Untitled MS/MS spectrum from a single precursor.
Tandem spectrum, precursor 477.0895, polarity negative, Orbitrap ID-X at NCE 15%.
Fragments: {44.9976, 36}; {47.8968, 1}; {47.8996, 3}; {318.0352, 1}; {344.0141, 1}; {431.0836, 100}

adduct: [M+HCOO]-
formula: C21H21ClN2O4S
smiles: O=C(CS(=O)(=O)c1cn(Cc2ccc(Cl)cc2)c2ccccc12)N1CCOCC1
